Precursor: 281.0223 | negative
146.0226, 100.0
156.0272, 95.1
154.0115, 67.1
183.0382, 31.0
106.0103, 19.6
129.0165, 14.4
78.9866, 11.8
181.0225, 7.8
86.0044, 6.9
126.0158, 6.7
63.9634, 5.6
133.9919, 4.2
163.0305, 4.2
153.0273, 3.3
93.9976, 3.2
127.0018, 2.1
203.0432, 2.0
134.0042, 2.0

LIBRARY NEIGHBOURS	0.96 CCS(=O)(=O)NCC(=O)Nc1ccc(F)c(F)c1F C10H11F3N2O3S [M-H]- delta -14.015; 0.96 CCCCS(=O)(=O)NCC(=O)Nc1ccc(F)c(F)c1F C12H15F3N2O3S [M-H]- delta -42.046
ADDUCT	[M-H]-
NEUTRAL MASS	282.0286
CANDIDATE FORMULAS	C11H7FN2O6 (+2.7 ppm), C9H9F3N2O3S (+3.5 ppm), C10H12ClFO6 (-3.8 ppm); 58 CHNOPSFCl formulas within 10 ppm
FORMULA	C9H9F3N2O3S
GROUPS	amide; sulfonamide; benzene ring; aryl fluoride
SMILES	CS(=O)(=O)NCC(=O)Nc1ccc(F)c(F)c1F
INSTRUMENT	Bruker timsTOF Pro 2
COLLISION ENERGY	40 eV
CCS	151.2
